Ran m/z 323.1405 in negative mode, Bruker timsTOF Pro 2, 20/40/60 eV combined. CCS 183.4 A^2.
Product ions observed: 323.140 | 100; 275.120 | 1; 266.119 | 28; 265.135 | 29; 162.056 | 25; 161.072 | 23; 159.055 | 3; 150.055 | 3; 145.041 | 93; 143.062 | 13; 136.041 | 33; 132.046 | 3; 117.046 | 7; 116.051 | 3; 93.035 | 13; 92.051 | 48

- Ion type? [M-H]-
- Which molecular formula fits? C19H20N2O3
- Deduce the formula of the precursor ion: C19H19N2O3-
- Major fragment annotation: 145.041 C8H5N2O-, 136.041 C7H6NO2-, 92.051 C6H6N-
- Hydrogen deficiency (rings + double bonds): 11
- Which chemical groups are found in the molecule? amide; benzene ring
- In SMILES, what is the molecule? C1(NC(=O)c2ccccc2OCC(N)=O)CC(c2ccccc2)C1
